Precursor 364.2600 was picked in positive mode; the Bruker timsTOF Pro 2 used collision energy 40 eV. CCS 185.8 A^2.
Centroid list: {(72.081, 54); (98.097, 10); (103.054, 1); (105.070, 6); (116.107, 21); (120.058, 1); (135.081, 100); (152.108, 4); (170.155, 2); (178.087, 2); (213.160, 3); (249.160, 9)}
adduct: [M+H]+
formula: C20H33N3O3
name: 1-[2-(2,6-dimethylmorpholin-4-yl)-2-methylpropyl]-3-[2-(4-methoxyphenyl)ethyl]urea
smiles: COc1ccc(CCNC(=O)NCC(C)(C)N2CC(C)OC(C)C2)cc1
